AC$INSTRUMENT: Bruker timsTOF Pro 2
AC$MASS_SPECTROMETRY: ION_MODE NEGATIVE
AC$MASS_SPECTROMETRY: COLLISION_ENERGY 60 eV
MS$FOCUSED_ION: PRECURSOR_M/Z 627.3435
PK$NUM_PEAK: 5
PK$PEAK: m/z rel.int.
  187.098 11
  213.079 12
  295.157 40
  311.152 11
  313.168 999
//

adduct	[2M-H]-
formula	C17H22N4O2
smiles	Cc1nc(-c2cccc(CNC(=O)C3CCC(O)CC3)c2)n[nH]1
name	4-hydroxy-N-{[3-(5-methyl-1H-1,2,4-triazol-3-yl)phenyl]methyl}cyclohexane-1-carboxamide
